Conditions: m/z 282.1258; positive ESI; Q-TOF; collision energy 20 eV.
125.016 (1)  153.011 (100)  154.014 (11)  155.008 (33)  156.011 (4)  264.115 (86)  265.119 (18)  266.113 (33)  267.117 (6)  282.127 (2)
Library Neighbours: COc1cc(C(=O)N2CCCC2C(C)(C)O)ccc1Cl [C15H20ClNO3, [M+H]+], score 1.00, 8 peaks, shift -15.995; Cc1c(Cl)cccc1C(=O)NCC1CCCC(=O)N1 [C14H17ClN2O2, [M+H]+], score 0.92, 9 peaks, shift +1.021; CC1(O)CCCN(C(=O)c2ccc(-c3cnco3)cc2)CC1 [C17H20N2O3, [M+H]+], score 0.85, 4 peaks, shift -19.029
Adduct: [M+H]+
Candidate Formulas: C15H20ClNO2 (+0.9 ppm), C8H16F5N3O2 (+8.0 ppm), C10H20FN3O3S (-8.6 ppm); 22 CHNOPSFCl formulas within 10 ppm
Formula: C15H20ClNO2
Precursor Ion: C15H21ClNO2+
Fragments: 264.115 C15H19ClNO+; 153.011 C8H6ClO+
Smiles: Cc1cc(Cl)cc(C(=O)N2CCCC2C(C)(C)O)c1
